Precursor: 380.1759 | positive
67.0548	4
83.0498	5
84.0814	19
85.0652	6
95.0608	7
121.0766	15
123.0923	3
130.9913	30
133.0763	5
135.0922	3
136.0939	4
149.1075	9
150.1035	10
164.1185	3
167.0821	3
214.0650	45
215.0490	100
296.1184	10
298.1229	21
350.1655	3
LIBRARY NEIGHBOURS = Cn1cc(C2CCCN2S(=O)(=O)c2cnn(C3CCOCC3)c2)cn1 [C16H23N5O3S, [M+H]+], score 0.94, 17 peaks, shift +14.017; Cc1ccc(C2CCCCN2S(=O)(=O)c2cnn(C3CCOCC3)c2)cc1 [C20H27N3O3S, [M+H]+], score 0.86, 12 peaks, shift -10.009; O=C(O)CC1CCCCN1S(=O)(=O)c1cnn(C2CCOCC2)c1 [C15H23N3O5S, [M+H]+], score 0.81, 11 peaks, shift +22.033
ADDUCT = [M+H]+
CANDIDATE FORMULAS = C9H27ClFN9O2S (+1.4 ppm), C17H25N5O3S (+2.1 ppm), C14H26ClF4N3O2 (+9.6 ppm); 76 CHNOPSFCl formulas within 10 ppm
FORMULA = C17H25N5O3S
FRAGMENTS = 298.1229 C13H20N3O3S+; 150.1035 C8H12N3+; 130.9913 C3H3N2O2S+; 121.0766 C7H9N2+; 84.0814 C5H10N+
DIAGNOSTIC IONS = 84.0814 = tetrahydropyridinium (piperidine type)
SMILES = c1(S(=O)(=O)N2CCCCC2c2cnn(C)c2)cnn(C2CCOCC2)c1
INSTRUMENT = Bruker timsTOF Pro 2
COLLISION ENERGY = 40 eV
CCS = 197.9
